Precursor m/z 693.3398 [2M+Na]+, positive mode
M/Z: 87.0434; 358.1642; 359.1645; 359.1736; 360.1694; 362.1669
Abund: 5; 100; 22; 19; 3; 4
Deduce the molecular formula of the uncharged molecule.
C19H21N5O
Can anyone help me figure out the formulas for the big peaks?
358.1642 C19H21N5NaO+
Instrument:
Bruker timsTOF Pro 2
CE:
40 eV
Collision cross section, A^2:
256.3
